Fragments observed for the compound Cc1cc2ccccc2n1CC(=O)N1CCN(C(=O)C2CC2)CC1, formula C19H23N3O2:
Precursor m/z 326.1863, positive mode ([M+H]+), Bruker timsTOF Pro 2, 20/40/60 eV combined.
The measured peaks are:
m/e	144.081	326.187	258.160	143.074	130.066	212.107
relative abundance	1.00	0.53	0.11	0.08	0.06	0.06
annotation	C10H10N+	C19H24N3O2+	C15H20N3O+	C10H9N+	C9H8N+	C14H14NO+
CCS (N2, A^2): 173.5
